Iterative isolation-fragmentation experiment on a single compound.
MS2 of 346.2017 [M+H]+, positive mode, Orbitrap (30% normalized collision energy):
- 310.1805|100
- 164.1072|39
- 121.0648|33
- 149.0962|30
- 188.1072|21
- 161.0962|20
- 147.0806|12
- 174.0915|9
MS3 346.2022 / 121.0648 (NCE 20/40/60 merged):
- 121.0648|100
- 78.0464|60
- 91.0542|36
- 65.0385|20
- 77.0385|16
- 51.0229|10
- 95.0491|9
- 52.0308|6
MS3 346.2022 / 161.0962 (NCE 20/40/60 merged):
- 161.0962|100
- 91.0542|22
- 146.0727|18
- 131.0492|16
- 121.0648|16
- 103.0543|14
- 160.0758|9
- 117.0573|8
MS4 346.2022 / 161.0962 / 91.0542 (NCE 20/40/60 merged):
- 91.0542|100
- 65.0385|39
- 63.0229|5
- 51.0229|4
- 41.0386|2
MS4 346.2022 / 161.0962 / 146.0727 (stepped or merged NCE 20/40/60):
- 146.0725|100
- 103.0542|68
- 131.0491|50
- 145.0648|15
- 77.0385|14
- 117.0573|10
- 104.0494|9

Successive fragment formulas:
C20H28NO4+, minus C12H19NO3 gives C8H9O+
C20H28NO4+, minus C9H15NO3 gives C11H13O+, minus C4H6O gives C7H7+
C20H28NO4+, minus C9H15NO3 gives C11H13O+, minus CH3 gives C10H10O+
Top-ranked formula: C20H27NO4. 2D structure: COc1ccc(C(O)C(C)NC(C)C(O)c2ccc(OC)cc2)cc1.
